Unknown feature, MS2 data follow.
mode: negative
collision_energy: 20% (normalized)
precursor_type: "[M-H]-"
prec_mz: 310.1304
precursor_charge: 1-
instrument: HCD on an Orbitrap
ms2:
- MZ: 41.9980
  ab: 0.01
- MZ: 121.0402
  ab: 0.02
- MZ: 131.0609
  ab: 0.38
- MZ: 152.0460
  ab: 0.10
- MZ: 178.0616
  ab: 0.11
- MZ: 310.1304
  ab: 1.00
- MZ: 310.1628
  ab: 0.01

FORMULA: C16H17N5O2
SMILES: Cc1nc2ccccc2n1C1CN(c2cc(=O)n(C)c(=O)[nH]2)C1
